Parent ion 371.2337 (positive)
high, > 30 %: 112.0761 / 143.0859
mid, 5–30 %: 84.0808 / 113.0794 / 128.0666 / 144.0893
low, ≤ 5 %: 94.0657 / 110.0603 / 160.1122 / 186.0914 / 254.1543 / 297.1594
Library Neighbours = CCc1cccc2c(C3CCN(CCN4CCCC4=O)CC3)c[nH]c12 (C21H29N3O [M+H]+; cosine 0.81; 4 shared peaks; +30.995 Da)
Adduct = [M+H]+
Neutral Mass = 370.2256
Candidate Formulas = C22H30N2O3 (+2.1 ppm), C20H32F2N2S (+2.7 ppm), C13H35N6O2PS (-4.2 ppm), C18H34F3O2P (+4.2 ppm), C19H31F5O (-8.3 ppm); 43 CHNOPSFCl formulas within 10 ppm
Formula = C22H30N2O3
Groups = amide; carbamate; benzene ring; piperidine
Smiles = CC(C)COC(=O)N1CCC(C(=O)N2CC3CCC2c2ccccc23)CC1
Instrument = Bruker timsTOF Pro 2
Collision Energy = 40 eV
Ccs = 196.5
